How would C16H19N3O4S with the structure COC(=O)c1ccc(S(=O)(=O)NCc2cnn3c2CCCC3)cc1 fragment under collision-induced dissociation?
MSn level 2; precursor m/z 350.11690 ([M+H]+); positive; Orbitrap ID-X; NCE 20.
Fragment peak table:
+++ [>30%]: 123.09145 350.11649
++ [5-30%]: 135.09148
+ [<5%]: 336.10111
